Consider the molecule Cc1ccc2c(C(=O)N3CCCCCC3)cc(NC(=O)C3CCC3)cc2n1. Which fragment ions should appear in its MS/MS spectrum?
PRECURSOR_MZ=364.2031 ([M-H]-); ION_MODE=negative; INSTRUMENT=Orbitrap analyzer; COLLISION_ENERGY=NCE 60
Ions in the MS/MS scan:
strong (>30%): 282.160 [C17H20N3O-] 336.171 [C20H22N3O2-]
medium (5-30%): 66.034 [C4H4N-] 157.076 [C10H9N2-] 211.087 [C13H11N2O-] 238.074 [C14H10N2O2-] 280.145 [C17H18N3O-] 364.202 [C22H26N3O2-]
weak (<5%): 41.003 [C2HO-] 41.998 [CNO-] 128.071 209.071 [C13H9N2O-] 283.144
